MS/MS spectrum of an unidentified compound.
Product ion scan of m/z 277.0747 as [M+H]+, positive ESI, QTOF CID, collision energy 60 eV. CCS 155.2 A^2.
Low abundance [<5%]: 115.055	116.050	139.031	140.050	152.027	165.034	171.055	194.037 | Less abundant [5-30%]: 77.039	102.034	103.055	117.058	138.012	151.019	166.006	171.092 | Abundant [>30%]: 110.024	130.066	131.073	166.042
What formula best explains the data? C14H13ClN2O2. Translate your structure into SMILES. Cc1cc(C(=O)N2CCCc3cccc(Cl)c32)no1. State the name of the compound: 8-chloro-1-(5-methyl-1,2-oxazole-3-carbonyl)-1,2,3,4-tetrahydroquinoline.
